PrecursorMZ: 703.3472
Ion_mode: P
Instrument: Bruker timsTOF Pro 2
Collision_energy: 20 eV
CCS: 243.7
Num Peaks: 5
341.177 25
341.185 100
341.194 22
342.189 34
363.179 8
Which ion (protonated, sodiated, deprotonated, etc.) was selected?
[2M+Na]+
Give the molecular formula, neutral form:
C20H24N2O3
